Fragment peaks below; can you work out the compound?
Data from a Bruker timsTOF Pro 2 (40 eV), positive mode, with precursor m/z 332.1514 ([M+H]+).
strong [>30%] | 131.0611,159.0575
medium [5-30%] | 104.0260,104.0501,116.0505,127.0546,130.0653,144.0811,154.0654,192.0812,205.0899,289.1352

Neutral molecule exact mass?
331.1433
Molecular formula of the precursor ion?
C19H18N5O+
What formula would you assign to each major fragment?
192.0812 C14H10N+; 144.0811 C10H10N+; 116.0505 C8H6N+
Assign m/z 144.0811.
C10H10N+
Neutral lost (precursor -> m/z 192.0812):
C5H8N4O
Assigned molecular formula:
C19H17N5O
IHD?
14
Which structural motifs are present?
amide, benzene ring
Structure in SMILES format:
Cc1nnnn1-c1ccc(C(=O)N2CC3(CC3)c3ccccc32)cc1
